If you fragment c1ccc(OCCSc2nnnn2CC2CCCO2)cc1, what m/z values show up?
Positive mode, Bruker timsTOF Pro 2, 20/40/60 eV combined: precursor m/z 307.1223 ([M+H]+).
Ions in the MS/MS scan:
# +++, over 30%
77.039 [C6H5+], 85.065 [C5H9O+], 121.065 [C8H9O+], 307.123 [C14H19N4O2S+]
# ++, 5 to 30%
71.049 [C4H7O+], 91.055 [C7H7+], 97.011, 125.006, 129.024 [C3H5N4S+], 153.078 [C6H9N4O+], 213.081 [C8H13N4OS+], 264.105
